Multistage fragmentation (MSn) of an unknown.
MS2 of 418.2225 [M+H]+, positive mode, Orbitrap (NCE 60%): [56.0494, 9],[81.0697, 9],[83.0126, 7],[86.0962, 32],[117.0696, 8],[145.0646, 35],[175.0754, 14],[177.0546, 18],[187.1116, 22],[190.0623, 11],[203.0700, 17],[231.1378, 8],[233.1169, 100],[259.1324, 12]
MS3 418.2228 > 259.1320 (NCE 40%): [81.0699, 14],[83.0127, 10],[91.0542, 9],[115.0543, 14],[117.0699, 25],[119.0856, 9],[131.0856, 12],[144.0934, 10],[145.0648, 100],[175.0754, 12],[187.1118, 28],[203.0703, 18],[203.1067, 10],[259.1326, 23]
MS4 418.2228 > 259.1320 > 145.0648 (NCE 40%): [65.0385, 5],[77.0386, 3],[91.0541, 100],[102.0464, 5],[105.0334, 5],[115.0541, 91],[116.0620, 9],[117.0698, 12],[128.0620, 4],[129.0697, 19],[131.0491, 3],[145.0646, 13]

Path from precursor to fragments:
C23H32NO6+ -(C7H13NO3)-> C16H19O3+ -(C6H10O2)-> C10H9O+
Formula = C23H31NO6
Class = Organic acids and derivatives / Carboxylic acids and derivatives
Smiles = CCCCc1cc(=O)oc2c(C)c(OC(C)C(=O)NC(CC(C)C)C(=O)O)ccc12
Name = EiM07-16987
